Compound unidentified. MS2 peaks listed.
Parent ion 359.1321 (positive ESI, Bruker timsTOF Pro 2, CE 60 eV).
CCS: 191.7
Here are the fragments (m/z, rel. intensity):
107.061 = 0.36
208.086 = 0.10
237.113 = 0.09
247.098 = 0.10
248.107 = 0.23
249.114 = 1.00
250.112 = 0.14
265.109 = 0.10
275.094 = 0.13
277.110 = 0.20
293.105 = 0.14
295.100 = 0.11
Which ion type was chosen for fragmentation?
[M+H]+
Which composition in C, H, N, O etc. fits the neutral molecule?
C18H16F2N4O2
Substructures:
methoxy, benzene ring, pyrazole, pyrimidine
Inferred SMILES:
COc1cc(C=Cc2nccc(-c3cnn(C)c3)n2)ccc1OC(F)F
